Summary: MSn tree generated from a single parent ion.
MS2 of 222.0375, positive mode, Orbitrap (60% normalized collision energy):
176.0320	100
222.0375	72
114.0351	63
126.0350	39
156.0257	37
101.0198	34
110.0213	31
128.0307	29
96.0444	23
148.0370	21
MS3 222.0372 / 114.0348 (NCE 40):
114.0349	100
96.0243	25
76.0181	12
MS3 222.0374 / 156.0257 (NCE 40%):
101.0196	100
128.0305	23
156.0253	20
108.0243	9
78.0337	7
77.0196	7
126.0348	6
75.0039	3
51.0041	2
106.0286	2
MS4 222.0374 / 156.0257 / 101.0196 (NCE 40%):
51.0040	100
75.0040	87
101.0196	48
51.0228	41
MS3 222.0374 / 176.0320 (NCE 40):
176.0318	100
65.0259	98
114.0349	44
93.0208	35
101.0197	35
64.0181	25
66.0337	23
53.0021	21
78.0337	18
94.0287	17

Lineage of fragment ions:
C8H7F3NO3+, minus CH3FO2 gives C7H4F2NO+, minus C2HNO gives C5H3F2+
C8H7F3NO3+, minus CH2O2 gives C7H5F3NO+
Adduct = [M+H]+
Formula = C8H6F3NO3
Smiles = O=C(O)c1cccn(CC(F)(F)F)c1=O
